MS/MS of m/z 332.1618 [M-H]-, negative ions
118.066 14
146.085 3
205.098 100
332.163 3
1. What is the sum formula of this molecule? C17H23N3O4
2. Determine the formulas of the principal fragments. 205.098 C11H13N2O2-, 118.066 C8H8N-
3. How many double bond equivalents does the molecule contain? 8
4. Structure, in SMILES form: O=C(Nc1ccc2c(c1)CN(C(=O)OC)CC2)NC1CCOCC1
5. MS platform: Orbitrap ID-X, MSn scans merged into one pseudo-MS2
6. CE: NCE 20/30/40/60 merged
